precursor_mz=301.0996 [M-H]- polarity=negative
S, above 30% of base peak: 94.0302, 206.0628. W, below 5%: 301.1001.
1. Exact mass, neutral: 302.1067
2. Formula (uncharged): C16H15FN2O3
3. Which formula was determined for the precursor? C16H14FN2O3-
4. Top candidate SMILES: O=C(c1ccc(F)cc1O)N1CCC(Oc2cccnc2)C1
5. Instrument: Bruker timsTOF Pro 2
6. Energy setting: 20 eV
7. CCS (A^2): 167.3
